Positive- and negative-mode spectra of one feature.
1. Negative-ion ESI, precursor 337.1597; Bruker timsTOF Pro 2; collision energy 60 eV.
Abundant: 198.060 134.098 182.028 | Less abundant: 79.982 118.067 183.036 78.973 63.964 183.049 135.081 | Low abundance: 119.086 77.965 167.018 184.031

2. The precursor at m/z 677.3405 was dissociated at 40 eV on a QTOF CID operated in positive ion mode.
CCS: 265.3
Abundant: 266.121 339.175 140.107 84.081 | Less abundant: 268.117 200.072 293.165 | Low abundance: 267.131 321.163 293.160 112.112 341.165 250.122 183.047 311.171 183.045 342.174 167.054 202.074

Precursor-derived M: 338.1670 from 337.1597 as [M-H]-, 338.1666 from 677.3405 as [2M+H]+.
Formula	C17H26N2O3S
Fragments	from the [M-H]- precursor, 198.060 C9H12NO2S-; 183.036 C8H9NO2S-; 182.028 C8H8NO2S-; 79.982 H2NO2S-; 78.973 HNO2S-
Smiles	CCNC(=O)C1(NS(=O)(=O)c2ccc(C(C)C)cc2)CCCC1
